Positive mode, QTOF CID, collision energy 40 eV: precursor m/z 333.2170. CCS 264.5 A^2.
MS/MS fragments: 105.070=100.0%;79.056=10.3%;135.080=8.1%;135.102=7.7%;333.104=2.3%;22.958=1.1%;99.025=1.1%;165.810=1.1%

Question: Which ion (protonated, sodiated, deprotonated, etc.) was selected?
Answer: [M+H]+
Question: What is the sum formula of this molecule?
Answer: C19H28N2O3
Question: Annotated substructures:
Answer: amide; methoxy; tertiary amine; benzene ring; piperidine
Question: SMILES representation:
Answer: COCc1cccc(CN2CCC(C3OCCC3C(N)=O)CC2)c1
